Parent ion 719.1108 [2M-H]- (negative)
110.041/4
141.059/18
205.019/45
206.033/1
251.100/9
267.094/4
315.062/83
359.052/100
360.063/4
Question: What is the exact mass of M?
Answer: 360.0580
Question: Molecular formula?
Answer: C17H13FN2O4S
Question: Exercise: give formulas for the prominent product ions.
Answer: 110.041 C6H5FN-
Question: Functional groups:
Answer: carboxylic acid; aniline nitrogen; sulfonamide; benzene ring; pyridine; aryl fluoride
Question: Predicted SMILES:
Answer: O=S(=O)(Nc1ccc(F)c(C(=O)O)c1)c1cccc2cc(C)cnc12
Question: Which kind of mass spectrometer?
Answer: Bruker timsTOF Pro 2
Question: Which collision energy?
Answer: stepped 20/40/60 eV
Question: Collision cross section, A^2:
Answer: 243.6
